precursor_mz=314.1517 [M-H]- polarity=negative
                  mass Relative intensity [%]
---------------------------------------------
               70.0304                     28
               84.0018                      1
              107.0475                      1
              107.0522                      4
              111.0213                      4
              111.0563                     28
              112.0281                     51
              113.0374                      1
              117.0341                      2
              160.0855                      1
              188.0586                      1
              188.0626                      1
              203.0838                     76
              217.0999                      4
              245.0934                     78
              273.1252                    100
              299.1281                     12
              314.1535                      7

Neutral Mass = 315.1583
Formula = C17H21N3O3
Precursor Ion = C17H20N3O3-
Smiles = o1nc(C)c(NC(=O)NC2(c3cccc(OC)c3)CCC2)c1C
Instrument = Bruker timsTOF Pro 2
Collision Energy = stepped 20/40/60 eV
Ccs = 176.8
